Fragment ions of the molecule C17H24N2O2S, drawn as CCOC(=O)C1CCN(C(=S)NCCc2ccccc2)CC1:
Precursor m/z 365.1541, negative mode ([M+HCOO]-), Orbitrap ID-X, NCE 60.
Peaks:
strong (>30%): 44.9979 57.9754 110.0611 162.0384
medium (5-30%): 43.0187 91.0552 135.0274 156.1030
